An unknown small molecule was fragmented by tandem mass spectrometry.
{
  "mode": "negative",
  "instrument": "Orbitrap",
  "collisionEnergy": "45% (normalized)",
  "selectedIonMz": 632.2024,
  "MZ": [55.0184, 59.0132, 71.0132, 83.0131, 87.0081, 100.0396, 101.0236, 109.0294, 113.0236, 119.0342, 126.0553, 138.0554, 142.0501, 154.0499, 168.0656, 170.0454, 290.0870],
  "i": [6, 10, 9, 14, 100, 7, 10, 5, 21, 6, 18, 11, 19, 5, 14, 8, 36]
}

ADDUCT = [M-H]-
NEUTRAL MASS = 633.2116
PRECURSOR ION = C23H38NO19-
FORMULA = C23H39NO19
RDBE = 5
SMILES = CC(=O)NC1C(O)CC(OC2C(O)C(CO)OC(OC(C(O)CO)C(O)C(O)C=O)C2O)(C(=O)O)OC1C(O)C(O)CO
NAME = 3'-Sialyllactose
